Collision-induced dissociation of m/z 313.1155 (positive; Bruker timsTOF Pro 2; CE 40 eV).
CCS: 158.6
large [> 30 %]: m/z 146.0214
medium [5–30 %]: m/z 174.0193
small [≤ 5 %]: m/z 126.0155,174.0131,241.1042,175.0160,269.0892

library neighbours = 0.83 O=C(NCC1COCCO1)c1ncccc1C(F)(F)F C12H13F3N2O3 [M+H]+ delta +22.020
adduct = [M+H-H2O]+
formula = C15H17F3N2O3
fragments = 146.0214 C6H3F3N+; 126.0155 C6H2F2N+
smiles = O=C(O)CCC1CCCN(C(=O)c2ncccc2C(F)(F)F)C1
